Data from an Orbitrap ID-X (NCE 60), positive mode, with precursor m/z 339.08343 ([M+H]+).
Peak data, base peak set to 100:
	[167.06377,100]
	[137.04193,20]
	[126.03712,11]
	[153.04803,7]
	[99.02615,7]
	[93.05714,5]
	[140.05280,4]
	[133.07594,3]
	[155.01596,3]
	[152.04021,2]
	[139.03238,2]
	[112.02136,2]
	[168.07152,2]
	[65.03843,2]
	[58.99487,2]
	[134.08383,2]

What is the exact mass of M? 338.0759. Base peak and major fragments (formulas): 167.06377 C8H11N2S+, 153.04803 C7H9N2S+, 140.05280 C7H10NS+, 137.04193 C8H9S+, 126.03712 C6H8NS+, 99.02615 C5H7S+. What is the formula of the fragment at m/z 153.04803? C7H9N2S+. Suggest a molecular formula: C15H18N2O3S2. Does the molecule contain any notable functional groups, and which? methoxy; sulfonamide; benzene ring; thiophene. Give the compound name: N'-[1-(5-ethyl-2-thienyl)ethylidene]-4-methoxybenzenesulfonohydrazide. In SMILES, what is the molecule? S(=O)(=O)(NN=C(C)c1ccc(CC)s1)c1ccc(OC)cc1.
